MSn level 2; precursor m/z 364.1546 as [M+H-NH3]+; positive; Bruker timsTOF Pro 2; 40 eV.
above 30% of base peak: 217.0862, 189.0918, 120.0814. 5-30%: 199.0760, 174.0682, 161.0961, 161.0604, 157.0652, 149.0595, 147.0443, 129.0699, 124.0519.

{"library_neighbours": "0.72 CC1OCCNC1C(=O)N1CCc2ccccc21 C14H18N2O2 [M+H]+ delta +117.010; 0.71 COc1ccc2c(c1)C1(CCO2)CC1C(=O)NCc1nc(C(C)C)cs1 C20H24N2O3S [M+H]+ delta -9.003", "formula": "C22H24N2O4", "smiles": "C(C)(NC(=O)C1CC12CCOc1ccc(OC)cc12)(C(N)=O)c1ccccc1"}
